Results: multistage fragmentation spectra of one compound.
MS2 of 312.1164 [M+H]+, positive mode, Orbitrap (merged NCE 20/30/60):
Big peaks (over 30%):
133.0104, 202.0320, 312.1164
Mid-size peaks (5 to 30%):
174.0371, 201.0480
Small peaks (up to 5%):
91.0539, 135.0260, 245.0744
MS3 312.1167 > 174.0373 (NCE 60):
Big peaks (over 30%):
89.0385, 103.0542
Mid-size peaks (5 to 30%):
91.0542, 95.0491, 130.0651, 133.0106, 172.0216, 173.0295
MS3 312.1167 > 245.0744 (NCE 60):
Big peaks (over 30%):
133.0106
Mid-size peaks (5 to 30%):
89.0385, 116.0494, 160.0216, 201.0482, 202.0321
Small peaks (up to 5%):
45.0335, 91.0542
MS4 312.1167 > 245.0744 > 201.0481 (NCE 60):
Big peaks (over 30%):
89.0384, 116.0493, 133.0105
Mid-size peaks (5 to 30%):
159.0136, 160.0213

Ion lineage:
C17H18N3OS+ -(C7H10N2O)-> C10H8NS+
C17H18N3OS+ -(C4H5N)-> C13H13N2OS+ -(C2H4O)-> C11H9N2S+
{"formula": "C17H17N3OS", "smiles": "Cc1nc(-c2ccccc2)c(C(=O)NCCn2cccc2)s1"}
